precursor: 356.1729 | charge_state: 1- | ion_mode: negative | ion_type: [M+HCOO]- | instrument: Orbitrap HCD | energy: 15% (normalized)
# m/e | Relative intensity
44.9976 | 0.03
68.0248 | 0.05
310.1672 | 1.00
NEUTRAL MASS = 311.1746
FRAGMENTS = 310.1672 C17H20N5O-, 68.0248 C2H2N3-
NEUTRAL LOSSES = CH2O2 (formic acid from the adduct) to 310.1672
FORMULA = C17H21N5O
GROUPS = amide, benzene ring, indole
SMILES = CC(C)C(Cn1ccnn1)NC(=O)Cn1ccc2ccccc21
